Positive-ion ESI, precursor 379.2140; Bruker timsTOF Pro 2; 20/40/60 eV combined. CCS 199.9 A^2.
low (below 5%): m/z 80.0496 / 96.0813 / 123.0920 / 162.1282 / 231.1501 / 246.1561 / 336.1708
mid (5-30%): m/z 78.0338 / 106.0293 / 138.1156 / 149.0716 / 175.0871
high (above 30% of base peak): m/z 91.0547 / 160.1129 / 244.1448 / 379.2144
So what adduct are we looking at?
[M+H]+
Suggest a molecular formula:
C22H26N4O2
Proposed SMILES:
O=C(c1ccncc1)N1CCN(C2CCCN(Cc3ccccc3)C2=O)CC1
